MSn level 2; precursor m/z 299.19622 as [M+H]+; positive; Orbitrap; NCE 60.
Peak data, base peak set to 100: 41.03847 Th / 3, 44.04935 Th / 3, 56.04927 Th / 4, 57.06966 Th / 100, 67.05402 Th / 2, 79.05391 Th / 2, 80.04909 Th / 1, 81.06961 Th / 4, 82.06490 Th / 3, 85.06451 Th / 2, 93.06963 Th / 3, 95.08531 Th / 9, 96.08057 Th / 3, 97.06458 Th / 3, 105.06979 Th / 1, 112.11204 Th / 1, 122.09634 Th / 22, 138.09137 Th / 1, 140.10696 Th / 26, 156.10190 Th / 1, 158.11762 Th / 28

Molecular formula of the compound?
C15H26N2O4
Structure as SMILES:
CC(C)(C)C(=O)NCC(=O)N1CCC(CCC(=O)O)CC1
